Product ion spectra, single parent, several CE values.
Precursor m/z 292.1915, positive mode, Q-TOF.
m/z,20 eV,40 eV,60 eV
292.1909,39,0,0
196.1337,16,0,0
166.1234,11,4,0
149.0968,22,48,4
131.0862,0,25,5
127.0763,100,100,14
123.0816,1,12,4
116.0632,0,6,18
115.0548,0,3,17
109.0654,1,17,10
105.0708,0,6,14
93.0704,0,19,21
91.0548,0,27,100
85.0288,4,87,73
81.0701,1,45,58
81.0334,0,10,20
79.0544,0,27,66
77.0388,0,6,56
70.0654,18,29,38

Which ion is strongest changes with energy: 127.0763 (C7H11O2+) at the low end, 91.0548 (C7H7+) at the high end.
Which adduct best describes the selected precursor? [M+H]+
What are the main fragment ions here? 196.1337 C11H18NO2+; 166.1234 C10H16NO+; 149.0968 C10H13O+; 131.0862 C10H11+; 127.0763 C7H11O2+; 123.0816 C8H11O+; 116.0632 C9H8+; 115.0548 C9H7+
So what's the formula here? C17H25NO3
Compound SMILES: CCc1ccc(C2CCCN2C(=O)CCC2CCCO2)o1
Proposed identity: 1-[2-(5-ethylfuran-2-yl)pyrrolidin-1-yl]-3-(oxolan-2-yl)propan-1-one
